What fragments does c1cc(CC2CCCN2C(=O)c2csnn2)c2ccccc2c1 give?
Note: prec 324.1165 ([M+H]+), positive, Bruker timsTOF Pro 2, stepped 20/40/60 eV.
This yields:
195.117 ... 100 C15H15+
141.070 ... 80 C11H9+
165.070 ... 30 C13H9+
167.085 ... 24 C13H11+
182.039 ... 23 C7H8N3OS+
142.007 ... 19 C4H4N3OS+
153.070 ... 17 C12H9+
324.117 ... 16 C18H18N3OS+
Collision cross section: 165.5
